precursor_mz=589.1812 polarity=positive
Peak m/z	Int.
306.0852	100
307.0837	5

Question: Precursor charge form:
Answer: [2M+Na]+
Question: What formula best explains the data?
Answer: C15H13N3O3
Question: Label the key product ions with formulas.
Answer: 306.0852 C15H13N3NaO3+
Question: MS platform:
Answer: Bruker timsTOF Pro 2
Question: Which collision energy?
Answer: stepped 20/40/60 eV
Question: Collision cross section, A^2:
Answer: 223.6
